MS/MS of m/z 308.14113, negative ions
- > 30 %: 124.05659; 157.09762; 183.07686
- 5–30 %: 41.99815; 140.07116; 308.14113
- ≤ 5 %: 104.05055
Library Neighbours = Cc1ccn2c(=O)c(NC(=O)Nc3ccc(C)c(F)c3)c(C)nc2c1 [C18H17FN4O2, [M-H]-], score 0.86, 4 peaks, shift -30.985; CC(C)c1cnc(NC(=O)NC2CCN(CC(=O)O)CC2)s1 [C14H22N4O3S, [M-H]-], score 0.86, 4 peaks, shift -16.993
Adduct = [M-H]-
Formula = C15H20FN3O3
Fragments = 183.07686 C8H11N2O3-; 157.09762 C7H13N2O2-; 124.05659 C7H7FN-
Diagnostic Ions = 41.99815 = cyanate
Smiles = Cc1cc(F)cc(NC(=O)NC2CCN(CC(=O)O)CC2)c1
Instrument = Orbitrap ID-X
Collision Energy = NCE 20/30/60 merged
